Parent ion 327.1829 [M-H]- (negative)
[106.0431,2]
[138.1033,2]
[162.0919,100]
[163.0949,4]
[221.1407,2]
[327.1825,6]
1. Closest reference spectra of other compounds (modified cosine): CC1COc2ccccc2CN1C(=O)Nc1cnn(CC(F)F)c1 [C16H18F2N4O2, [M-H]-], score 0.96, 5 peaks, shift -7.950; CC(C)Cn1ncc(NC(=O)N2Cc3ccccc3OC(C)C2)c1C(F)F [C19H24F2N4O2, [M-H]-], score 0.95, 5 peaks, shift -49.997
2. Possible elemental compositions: C18H24N4O2 (+0.8 ppm), C13H27F3N4S (-2.1 ppm), C10H28N6O4S (+2.7 ppm), C13H25ClN8 (+3.4 ppm); 30 CHNOPSFCl formulas within 10 ppm
3. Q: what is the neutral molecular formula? C18H24N4O2
4. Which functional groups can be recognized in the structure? urea; benzene ring; pyrazole
5. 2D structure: CC1COc2ccccc2CN1C(=O)Nc1ccnn1C(C)(C)C
6. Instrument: Bruker timsTOF Pro 2
7. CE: 20 eV
8. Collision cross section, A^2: 182.6
